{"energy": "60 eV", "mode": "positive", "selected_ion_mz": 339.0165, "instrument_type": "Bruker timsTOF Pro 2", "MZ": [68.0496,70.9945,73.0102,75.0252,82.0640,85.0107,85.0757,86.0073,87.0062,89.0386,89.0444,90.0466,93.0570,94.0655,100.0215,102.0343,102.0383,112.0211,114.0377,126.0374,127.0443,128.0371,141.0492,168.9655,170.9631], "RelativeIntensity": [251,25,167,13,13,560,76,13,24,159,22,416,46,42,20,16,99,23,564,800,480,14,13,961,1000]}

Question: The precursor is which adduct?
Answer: [M+H]+
Question: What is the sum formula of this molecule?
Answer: C14H15BrN2OS
Question: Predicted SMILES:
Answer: Cc1nc(C)c(CNC(=O)Cc2ccccc2Br)s1
Question: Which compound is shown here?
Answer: 2-(2-bromophenyl)-N-[(2,4-dimethyl-1,3-thiazol-5-yl)methyl]acetamide
